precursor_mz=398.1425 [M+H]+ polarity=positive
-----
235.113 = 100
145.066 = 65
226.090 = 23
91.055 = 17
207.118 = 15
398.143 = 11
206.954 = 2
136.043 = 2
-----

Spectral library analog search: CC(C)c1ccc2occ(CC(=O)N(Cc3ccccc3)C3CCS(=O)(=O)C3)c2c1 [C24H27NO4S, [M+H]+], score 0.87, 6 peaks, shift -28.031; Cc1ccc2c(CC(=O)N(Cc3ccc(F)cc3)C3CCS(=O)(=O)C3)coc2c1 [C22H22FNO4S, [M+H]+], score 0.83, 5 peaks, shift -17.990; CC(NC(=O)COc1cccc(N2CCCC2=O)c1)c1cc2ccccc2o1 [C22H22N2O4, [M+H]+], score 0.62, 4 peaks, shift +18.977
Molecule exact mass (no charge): 397.1348
Provide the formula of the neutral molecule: C22H23NO4S
Are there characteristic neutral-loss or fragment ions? 91.055 = benzyl/tropylium
Functional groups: amide; sulfone; benzene ring; furan
Structure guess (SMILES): c1ccc(CN(C(=O)Cc2coc3ccc(C)cc23)C2CCS(=O)(=O)C2)cc1
MS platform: Bruker timsTOF Pro 2
Energy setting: 20 eV
Collision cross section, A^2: 190.8
